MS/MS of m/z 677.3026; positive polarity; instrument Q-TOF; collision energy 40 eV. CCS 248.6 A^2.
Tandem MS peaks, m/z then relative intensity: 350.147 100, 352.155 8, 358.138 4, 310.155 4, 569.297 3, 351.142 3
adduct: [2M+Na]+
formula: C18H21N3O3
fragments: 350.147 C18H21N3NaO3+, 310.155 C18H20N3O2+
smiles: CC(CNc1ccccc1)NC(=O)c1coc2c1C(=O)NCCC2
name: 4-oxo-N-[1-(phenylamino)propan-2-yl]-4H,5H,6H,7H,8H-furo[3,2-c]azepine-3-carboxamide
